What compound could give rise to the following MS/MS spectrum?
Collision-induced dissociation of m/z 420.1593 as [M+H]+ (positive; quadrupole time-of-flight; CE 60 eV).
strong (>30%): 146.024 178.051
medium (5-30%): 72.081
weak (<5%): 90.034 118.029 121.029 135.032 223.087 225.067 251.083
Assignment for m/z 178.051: C9H8NO3+. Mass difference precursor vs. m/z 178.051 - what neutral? C11H18N2O2S. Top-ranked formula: C20H25N3O5S. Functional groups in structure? amide; methoxy; sulfonamide; carbamate; benzene ring. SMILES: CCN(CC)S(=O)(=O)c1ccc(C)c(NC(=O)c2ccc(NC(=O)OC)cc2)c1.
